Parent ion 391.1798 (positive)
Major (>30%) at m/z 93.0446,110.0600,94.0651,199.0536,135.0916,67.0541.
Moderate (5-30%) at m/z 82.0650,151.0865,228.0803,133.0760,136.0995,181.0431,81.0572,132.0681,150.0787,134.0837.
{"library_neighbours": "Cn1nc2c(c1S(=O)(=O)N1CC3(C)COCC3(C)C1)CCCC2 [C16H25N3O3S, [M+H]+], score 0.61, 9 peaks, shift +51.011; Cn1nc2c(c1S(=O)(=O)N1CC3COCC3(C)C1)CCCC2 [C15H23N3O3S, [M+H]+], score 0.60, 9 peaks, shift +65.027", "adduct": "[M+H]+", "candidate_formulas": "C19H26N4O3S (-0.1 ppm), C16H30ClF3N2OS (+1.5 ppm), C14H29F3N4OS2 (-2.5 ppm), C12H20F6N8 (+2.6 ppm), C20H27N2O4P (+4.3 ppm); 54 CHNOPSFCl formulas within 5 ppm", "formula": "C19H26N4O3S", "smiles": "Cc1cccnc1OC1CCN(S(=O)(=O)c2c3c(nn2C)CCCC3)CC1", "instrument": "Orbitrap ID-X", "collision_energy": "NCE 60"}
